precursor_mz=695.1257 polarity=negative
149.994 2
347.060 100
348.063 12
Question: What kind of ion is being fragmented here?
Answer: [2M-H]-
Question: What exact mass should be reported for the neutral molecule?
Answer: 348.0668
Question: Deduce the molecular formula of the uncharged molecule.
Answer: C13H12F4N4OS
Question: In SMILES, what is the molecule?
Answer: CCC(NC(=O)Nc1nnc(C(F)F)s1)c1cc(F)ccc1F
Question: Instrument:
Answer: Bruker timsTOF Pro 2
Question: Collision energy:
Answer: 20 eV
Question: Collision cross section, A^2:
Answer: 252.8
